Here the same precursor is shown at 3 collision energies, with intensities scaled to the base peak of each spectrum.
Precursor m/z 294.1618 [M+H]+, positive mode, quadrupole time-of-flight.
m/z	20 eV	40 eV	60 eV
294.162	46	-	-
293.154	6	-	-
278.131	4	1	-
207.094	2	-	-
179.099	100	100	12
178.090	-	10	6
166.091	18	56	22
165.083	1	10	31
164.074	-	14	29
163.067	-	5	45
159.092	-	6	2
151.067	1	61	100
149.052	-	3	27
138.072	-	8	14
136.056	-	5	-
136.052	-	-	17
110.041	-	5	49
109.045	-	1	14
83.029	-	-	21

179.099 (C10H12FN2+) is most intense at low collision energy but is overtaken by 151.067 (C8H8FN2+) at high collision energy.
1. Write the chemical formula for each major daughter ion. 179.099 C10H12FN2+, 166.091 C9H11FN2+, 165.083 C9H10FN2+, 164.074 C9H9FN2+, 163.067 C9H8FN2+, 151.067 C8H8FN2+, 149.052 C8H6FN2+, 138.072 C8H9FN+
2. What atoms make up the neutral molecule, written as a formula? C15H20FN3O2
3. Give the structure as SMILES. CN1CCN(CC(=O)N2CCOCC2)c2cc(F)ccc21
4. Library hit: 2-(7-fluoro-4-methyl-1,2,3,4-tetrahydroquinoxalin-1-yl)-1-(morpholin-4-yl)ethan-1-one
